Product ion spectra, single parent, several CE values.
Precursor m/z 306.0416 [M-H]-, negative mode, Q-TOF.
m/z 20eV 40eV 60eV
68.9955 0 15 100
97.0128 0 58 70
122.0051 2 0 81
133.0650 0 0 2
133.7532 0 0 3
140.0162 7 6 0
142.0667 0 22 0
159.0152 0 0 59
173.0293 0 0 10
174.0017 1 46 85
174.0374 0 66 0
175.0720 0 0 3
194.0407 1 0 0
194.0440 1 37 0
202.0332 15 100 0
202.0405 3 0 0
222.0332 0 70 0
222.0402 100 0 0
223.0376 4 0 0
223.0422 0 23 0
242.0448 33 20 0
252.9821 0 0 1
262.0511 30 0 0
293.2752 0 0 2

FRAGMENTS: 262.0511 C11H11F3NOS-, 242.0448 C11H10F2NOS-, 223.0422 C11H11O3S-, 202.0332 C11H8NOS-, 174.0374 C7H6F2NO2-, 174.0017 C9H4NOS-, 68.9955 CF3-
FORMULA: C12H12F3NO3S
SMILES: Cc1cscc1C(=O)N1CCC(C(=O)O)(C(F)(F)F)C1
